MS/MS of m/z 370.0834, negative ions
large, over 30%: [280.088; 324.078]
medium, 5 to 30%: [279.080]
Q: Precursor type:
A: [M+HCOO]-
Q: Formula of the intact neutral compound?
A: C20H11N3O2
Q: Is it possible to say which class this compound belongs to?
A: Indoles and derivatives
Q: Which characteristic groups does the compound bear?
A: imide, benzene ring, indole
Q: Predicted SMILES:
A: O=C1NC(=O)c2c1c1c3ccccc3[nH]c1c1[nH]c3ccccc3c21
Q: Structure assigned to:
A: arcyriaflavin a
Q: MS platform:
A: Orbitrap ID-X, MSn scans merged into one pseudo-MS2
Q: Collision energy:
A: stepped or merged NCE 15/20/40/60
